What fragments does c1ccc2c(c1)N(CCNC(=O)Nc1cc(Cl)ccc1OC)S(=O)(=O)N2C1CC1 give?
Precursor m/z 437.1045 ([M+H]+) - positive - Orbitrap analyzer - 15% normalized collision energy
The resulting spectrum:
149.1073[2] C9H13N2+
158.0367[100] C7H9ClNO+
161.1073[8] C10H13N2+
173.1075[3] C11H13N2+
188.0819[10] C10H10N3O+
216.1135[5] C12H14N3O+
225.0428[4] C10H10ClN2O2+
227.0584[3] C10H12ClN2O2+
254.0960[22] C11H16N3O2S+
280.0756[3] C12H14N3O3S+
437.1045[5] C19H22ClN4O4S+
